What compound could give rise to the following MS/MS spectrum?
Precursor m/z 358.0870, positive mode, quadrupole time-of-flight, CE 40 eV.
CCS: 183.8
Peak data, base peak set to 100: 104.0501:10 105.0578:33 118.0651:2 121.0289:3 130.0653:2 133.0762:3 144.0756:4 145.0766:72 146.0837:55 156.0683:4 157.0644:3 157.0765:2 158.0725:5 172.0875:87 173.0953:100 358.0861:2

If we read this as [M+H]+, the neutral should be 358.0870 - 1.0073 = 357.0797 Da.
Taking C17H15N3O4S from the 110 candidates at 10 ppm (+3.9 ppm error, RDBE 12).
Product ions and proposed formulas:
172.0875 C10H10N3+, loss of C7H6O4S
158.0725 C9H8N3+, loss of C8H8O4S
145.0766 C9H9N2+, loss of C8H7NO4S
105.0578 C7H7N+, loss of C10H9N2O4S
104.0501 C7H6N+, loss of C10H10N2O4S
Answer: C17H15N3O4S, Cc1ccc(-n2cccn2)cc1NS(=O)(=O)c1ccc2c(c1)OCO2
